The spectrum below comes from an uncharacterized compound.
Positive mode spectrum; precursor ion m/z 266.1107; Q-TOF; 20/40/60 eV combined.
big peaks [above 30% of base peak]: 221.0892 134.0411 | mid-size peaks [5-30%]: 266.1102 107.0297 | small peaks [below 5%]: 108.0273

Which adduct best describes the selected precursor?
[M+H]+
Neutral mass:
265.1027
Report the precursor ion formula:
C13H14F2N3O+
Composition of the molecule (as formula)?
C13H13F2N3O
Inferred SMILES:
N#Cc1ccc(F)c(CN2CC(F)CC2C(N)=O)c1
